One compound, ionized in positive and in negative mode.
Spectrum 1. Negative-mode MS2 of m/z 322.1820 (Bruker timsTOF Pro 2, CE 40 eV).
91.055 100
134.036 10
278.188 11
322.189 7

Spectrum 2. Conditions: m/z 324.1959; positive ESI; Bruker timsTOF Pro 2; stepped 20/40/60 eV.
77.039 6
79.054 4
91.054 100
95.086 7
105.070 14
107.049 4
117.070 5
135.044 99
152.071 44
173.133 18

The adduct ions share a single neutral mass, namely 323.1893 from 322.1820 as [M-H]-, 323.1886 from 324.1959 as [M+H]+.
formula: C21H25NO2
fragments: from the [M+H]+ precursor, 173.133 C13H17+; 152.071 C8H10NO2+; 135.044 C8H7O2+; 105.070 C8H9+; 91.054 C7H7+
smiles: O=C(O)c1cccc(CNC2(Cc3ccccc3)CCCCC2)c1
name: 3-{[(1-benzylcyclohexyl)amino]methyl}benzoic acid
